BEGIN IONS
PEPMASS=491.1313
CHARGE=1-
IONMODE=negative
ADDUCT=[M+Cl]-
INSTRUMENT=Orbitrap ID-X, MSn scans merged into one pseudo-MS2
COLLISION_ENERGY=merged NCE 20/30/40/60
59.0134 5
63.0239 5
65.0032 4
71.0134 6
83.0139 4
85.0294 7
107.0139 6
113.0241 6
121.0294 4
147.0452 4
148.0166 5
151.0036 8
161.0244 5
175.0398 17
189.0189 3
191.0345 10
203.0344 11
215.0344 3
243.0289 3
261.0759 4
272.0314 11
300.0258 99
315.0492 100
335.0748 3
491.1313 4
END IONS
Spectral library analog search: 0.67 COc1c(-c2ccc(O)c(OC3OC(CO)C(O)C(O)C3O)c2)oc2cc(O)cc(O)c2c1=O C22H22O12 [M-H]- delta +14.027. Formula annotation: C21H28O11. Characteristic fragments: 113.0241 = hexuronic-acid or hexose ring fragment, 59.0134 = acetate or sugar cross-ring ion. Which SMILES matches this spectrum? c1(=O)ccc2cc(C(OC3OC(CO)C(O)C(O)C3O)C(O)C(C)(C)O)c(OC)cc2o1.
